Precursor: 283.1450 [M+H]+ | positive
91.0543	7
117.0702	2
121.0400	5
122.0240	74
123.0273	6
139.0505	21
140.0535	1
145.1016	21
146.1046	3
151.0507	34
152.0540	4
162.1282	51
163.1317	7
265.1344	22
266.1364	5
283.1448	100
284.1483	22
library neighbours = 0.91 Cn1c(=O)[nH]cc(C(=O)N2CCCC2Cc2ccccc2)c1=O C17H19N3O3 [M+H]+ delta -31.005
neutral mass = 282.1368
formula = C17H18N2O2
diagnostic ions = 91.0543 = benzyl/tropylium
smiles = C1CCC(Cc2ccccc2)N1C(=O)c1cccnc1O
instrument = Bruker timsTOF Pro 2
collision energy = 20 eV
ccs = 161.9
